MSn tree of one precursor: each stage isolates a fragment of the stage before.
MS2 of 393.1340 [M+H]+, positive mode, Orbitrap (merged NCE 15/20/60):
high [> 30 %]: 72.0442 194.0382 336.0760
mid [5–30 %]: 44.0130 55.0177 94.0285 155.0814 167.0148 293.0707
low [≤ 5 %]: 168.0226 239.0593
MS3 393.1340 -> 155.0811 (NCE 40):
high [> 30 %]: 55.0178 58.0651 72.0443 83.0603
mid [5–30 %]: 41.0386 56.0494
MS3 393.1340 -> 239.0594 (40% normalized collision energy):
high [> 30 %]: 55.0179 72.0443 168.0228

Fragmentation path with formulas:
C16H21N6O4S+ -(C9H10N4O2S)-> C7H11N2O2+
C16H21N6O4S+ -(C7H10N2O2)-> C9H11N4O2S+
1. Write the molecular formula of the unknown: C16H20N6O4S
2. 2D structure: CC(Sc1nnc(-c2ccco2)n1CCC(N)=O)C(=O)NC(=O)NC1CC1
